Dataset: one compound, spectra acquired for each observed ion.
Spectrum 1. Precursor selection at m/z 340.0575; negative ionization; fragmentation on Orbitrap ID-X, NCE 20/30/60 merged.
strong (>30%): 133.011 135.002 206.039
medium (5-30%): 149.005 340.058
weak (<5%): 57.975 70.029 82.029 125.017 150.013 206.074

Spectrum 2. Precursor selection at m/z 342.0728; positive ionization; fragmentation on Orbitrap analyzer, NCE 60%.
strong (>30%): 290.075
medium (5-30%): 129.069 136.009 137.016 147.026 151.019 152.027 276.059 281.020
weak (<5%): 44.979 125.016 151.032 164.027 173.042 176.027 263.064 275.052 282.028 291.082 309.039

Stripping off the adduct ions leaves 341.0648 from 340.0575 as [M-H]-; 341.0655 from 342.0728 as [M+H]+.
Question: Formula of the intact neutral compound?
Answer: C17H15N3OS2
Question: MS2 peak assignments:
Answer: from the [M+H]+ precursor, 152.027 C6H6N3S+, 151.019 C6H5N3S+, 147.026 C9H7S+, 137.016 C6H5N2S+, 136.009 C6H4N2S+
Question: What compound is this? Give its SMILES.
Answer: CC(O)(CNc1nc2cnccc2s1)c1cc2ccccc2s1
